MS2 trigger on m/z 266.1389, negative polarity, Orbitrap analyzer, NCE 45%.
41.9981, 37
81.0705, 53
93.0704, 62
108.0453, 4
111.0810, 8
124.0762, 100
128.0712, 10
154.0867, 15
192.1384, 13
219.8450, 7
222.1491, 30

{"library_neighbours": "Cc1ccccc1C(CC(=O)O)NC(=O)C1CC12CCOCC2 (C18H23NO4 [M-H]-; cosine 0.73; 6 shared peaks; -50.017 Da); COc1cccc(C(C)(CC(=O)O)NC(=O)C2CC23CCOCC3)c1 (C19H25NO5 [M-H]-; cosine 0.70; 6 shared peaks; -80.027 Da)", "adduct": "[M-H]-", "candidate_formulas": "C8H22N5O3P (+0.6 ppm), C15H22FNS (+1.8 ppm), C14H21NO4 (-3.3 ppm); 6 CHNOPSFCl formulas within 5 ppm", "formula": "C14H21NO4", "fragments": "222.1491 C13H20NO2-, 124.0762 C7H10NO-, 93.0704 C7H9-, 81.0705 C6H9-, 41.9981 CNO-", "smiles": "O=C(O)C1CCCN(C(=O)C2CC23CCOCC3)C1"}
